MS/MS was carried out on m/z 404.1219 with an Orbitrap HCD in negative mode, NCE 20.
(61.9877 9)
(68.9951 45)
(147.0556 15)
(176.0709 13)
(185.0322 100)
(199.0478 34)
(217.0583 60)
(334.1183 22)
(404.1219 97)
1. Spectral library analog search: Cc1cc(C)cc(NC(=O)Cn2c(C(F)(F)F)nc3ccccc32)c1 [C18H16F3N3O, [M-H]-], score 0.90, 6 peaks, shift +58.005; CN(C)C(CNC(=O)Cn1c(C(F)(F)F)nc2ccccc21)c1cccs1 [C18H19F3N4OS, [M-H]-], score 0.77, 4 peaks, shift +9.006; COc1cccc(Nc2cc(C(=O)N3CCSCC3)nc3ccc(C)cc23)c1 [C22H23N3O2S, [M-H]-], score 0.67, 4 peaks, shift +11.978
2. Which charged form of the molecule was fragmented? [M-H]-
3. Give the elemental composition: C20H18F3N3O3
4. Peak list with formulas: 334.1183 C17H15F3N3O-, 176.0709 C10H10NO2-, 68.9951 CF3-
5. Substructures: amide, benzene ring, imidazole, trifluoromethyl
6. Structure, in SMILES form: c1ccc2c(c1)nc(C(F)(F)F)n2CC(=O)NCc1ccc2c(c1)OCCCO2
7. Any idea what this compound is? N-[(3,4-DIHYDRO-2H-1,5-BENZODIOXEPIN-7-YL)METHYL]-2-[2-(TRIFLUOROMETHYL)-1H-1,3-BENZODIAZOL-1-YL]ACETAMIDE
